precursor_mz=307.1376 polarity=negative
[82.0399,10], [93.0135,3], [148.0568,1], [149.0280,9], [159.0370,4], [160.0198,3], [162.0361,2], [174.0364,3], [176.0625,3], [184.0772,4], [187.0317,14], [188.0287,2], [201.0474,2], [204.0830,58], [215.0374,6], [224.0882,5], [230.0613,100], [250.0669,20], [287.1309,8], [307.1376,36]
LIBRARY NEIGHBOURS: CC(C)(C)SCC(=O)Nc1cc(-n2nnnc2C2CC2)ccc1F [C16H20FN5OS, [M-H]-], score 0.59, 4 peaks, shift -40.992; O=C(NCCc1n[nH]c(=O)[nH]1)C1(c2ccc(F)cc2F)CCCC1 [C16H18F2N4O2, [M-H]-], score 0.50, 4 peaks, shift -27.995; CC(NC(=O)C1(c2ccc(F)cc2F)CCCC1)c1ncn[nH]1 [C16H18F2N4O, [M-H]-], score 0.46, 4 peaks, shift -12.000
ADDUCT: [M-H]-
FORMULA: C15H18F2N4O
PRECURSOR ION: C15H17F2N4O-
SMILES: c1(F)ccc(C(NC(=O)c2cnnn2C)C(C)(C)C)c(F)c1
INSTRUMENT: Bruker timsTOF Pro 2
COLLISION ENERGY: 20/40/60 eV combined
CCS: 179.8
